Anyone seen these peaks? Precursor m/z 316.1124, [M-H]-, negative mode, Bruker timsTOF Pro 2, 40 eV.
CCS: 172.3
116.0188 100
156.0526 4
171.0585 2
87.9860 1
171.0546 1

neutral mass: 317.1198
formula: C16H19N3O2S
smiles: C=CCNC(=O)C(C)SCc1nc(-c2ccccc2C)no1
